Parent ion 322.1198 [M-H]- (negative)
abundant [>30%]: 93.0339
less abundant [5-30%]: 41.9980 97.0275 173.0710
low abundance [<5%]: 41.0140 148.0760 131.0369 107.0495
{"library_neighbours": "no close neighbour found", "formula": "C18H17N3O3", "smiles": "O=C(CCc1ccccc1)Nc1nnc(COc2ccccc2)o1", "instrument": "Orbitrap ID-X", "collision_energy": "NCE 60"}
